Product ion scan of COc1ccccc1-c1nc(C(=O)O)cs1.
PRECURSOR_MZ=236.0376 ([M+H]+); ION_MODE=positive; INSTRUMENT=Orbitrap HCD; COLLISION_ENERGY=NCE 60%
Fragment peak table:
(56.979, 61), (91.054, 100) <C7H7+>, (104.049, 33), (119.049, 29), (133.052, 31), (137.005, 31), (146.060, 26), (175.008, 38) <C9H5NOS+>
